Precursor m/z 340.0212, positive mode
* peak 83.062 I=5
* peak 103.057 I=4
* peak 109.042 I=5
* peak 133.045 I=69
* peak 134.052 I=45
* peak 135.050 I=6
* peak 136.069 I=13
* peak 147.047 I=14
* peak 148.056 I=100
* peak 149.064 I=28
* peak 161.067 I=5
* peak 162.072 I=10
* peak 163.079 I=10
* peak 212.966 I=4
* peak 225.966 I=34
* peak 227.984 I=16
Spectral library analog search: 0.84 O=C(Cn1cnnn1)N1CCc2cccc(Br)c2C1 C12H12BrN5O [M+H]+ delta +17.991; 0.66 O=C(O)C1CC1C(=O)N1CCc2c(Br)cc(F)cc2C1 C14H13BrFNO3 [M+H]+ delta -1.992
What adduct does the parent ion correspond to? [M+H]+
Which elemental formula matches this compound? C12H11BrFN5O
The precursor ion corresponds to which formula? C12H12BrFN5O+
The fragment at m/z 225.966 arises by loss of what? C3H6N4O
What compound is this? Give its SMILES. c1c(Br)cc(F)c2c1CCN(C(=O)Cn1cnnn1)C2
Which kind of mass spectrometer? Bruker timsTOF Pro 2
CE: 60 eV
Collision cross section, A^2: 267.0
